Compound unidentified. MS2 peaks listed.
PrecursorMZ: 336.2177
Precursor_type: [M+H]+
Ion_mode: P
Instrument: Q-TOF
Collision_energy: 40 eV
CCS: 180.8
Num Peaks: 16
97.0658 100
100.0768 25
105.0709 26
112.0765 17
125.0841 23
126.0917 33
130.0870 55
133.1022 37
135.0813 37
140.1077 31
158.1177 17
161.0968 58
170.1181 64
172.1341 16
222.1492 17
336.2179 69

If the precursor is [M+H]+, then M = 336.2177 - 1.0073 = 335.2104 Da.
How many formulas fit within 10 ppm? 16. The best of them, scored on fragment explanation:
C19H29NO4 +2.3 ppm, 100%
C14H30ClN5O2 +4.8 ppm, 72%
C17H26FN5O -5.1 ppm, 76%
C13H30N5O3P +5.4 ppm, 72%
The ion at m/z 130.0870 discriminates the candidates: C19H29NO4 gives C6H12NO2+, while C17H26FN5O offers no subformula.
Looks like C19H29NO4 is the answer: fragments fit, +2.3 ppm, RDBE 6.
Given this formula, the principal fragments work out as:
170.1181 C9H16NO2+, loss of C10H14O2
161.0968 C11H13O+, loss of C8H17NO3
135.0813 C9H11O+, loss of C10H19NO3
133.1022 C10H13+, loss of C9H17NO4
130.0870 C6H12NO2+, loss of C13H18O2
126.0917 C7H12NO+, loss of C12H18O3
97.0658 C6H9O+, loss of C13H21NO3
The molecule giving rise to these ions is C1COCCC12CN(CC(O)COc1cc(C)ccc1C)CCO2 (C19H29NO4).
